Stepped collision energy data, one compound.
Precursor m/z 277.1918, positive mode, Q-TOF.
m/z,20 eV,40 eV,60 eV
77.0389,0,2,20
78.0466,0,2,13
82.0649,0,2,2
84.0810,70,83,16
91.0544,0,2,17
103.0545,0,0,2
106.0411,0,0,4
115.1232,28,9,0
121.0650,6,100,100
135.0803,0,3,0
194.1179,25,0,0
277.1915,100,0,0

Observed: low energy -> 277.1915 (C16H25N2O2+) base peak; high energy -> 121.0650 (C8H9O+) base peak.
Adduct	[M+H]+
Fragments	194.1179 C11H16NO2+; 121.0650 C8H9O+; 115.1232 C6H15N2+; 91.0544 C7H7+; 84.0810 C5H10N+; 78.0466 C6H6+; 77.0389 C6H5+
Formula	C16H24N2O2
Smiles	COc1ccc(CCC(=O)N(C)C2CCNCC2)cc1
